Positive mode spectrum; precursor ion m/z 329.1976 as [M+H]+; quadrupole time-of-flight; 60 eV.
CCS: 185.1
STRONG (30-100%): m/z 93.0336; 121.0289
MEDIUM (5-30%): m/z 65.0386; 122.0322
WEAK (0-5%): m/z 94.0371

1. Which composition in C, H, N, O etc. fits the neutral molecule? C18H24N4O2
2. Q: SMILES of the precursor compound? CCCOc1ccc(C(=O)N2CCCC(c3nncn3C)C2)cc1
3. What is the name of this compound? 3-(4-methyl-4H-1,2,4-triazol-3-yl)-1-(4-propoxybenzoyl)piperidine
